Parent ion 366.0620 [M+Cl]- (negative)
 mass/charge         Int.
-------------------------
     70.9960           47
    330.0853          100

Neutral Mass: 331.0925
Formula: C15H17N5S2
Neutral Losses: ClH (hydrogen chloride) to 330.0853
Smiles: Cc1nnsc1CNc1ncnc2sc3c(c12)CCC(C)C3
Instrument: Orbitrap ID-X
Collision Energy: merged NCE 15/20/60
